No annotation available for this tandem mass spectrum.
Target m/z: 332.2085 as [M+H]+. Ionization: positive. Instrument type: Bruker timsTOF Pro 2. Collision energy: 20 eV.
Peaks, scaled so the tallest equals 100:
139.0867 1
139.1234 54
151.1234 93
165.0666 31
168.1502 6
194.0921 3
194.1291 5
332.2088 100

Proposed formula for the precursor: C17H26N5O2+. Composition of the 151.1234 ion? C9H15N2+. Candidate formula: C17H25N5O2. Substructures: methoxy; urea; pyridine; pyrazole. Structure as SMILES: CCc1nn(C)c(CC)c1CNC(=O)Nc1ccc(OC)nc1C.
